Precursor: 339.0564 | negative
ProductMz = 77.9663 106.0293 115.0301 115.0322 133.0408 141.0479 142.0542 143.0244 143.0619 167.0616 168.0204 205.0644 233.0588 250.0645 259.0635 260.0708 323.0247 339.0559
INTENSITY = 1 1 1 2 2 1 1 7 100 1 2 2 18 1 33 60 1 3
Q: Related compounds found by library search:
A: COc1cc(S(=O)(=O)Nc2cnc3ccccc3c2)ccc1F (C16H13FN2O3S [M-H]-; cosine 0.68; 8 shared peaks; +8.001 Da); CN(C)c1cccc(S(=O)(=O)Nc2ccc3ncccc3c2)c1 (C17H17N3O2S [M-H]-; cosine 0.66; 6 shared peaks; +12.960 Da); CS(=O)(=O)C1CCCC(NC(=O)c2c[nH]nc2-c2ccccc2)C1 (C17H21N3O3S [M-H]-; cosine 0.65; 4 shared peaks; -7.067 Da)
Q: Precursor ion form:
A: [M-H]-
Q: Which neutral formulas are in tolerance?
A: C16H10ClFN6 (-0.8 ppm), C11H16O12 (-1.5 ppm), C16H12N4O3S (+2.0 ppm); 118 CHNOPSFCl formulas within 10 ppm
Q: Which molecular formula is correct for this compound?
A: C16H12N4O3S
Q: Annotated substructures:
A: aniline nitrogen, sulfonamide, benzene ring, pyridine
Q: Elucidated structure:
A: Cc1noc2ncc(S(=O)(=O)Nc3cccc4cccnc34)cc12
Q: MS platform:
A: Bruker timsTOF Pro 2
Q: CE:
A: 40 eV
Q: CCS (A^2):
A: 174.8
